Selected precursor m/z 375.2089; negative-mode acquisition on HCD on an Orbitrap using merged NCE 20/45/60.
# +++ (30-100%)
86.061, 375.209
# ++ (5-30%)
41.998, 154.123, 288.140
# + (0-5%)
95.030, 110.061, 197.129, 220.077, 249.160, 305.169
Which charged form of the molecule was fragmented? [M-H]-
Candidate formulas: C21H29FN2O3 (-0.1 ppm), C13H31ClF2N6O2 (-0.9 ppm), C22H33O3P (-1.5 ppm), C21H32ClF3 (+4.6 ppm), C11H30F2N8O2S (-5.0 ppm); 25 CHNOPSFCl formulas within 5 ppm
Formula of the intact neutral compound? C21H29FN2O3
Substructure-indicative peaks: 41.998 = cyanate
Does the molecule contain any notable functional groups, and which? amide, benzene ring, piperidine, aryl fluoride
Structure, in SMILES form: C1COCCC1(NC(=O)C1CCN(C(=O)C(C)C)CC1)c1ccc(F)cc1
What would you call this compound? N-[4-(4-fluorophenyl)oxan-4-yl]-1-(2-methylpropanoyl)piperidine-4-carboxamide
